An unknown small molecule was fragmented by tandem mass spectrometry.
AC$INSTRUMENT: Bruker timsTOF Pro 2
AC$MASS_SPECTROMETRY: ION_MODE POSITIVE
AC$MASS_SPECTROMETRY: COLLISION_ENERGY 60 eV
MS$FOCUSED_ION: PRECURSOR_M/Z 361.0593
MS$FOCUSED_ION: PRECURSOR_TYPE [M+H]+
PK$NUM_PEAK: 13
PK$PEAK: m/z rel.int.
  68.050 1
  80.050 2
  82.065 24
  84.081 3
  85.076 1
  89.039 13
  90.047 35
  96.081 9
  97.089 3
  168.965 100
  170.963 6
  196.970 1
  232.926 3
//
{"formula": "C14H21BrN2O2S", "smiles": "CNCC1CCCN(S(=O)(=O)c2cccc(C)c2Br)C1"}
